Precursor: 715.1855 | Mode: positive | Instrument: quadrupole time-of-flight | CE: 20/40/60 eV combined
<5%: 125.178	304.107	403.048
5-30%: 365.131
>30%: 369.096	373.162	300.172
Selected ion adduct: [2M+Na]+. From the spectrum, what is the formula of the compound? C17H18N2O4S.
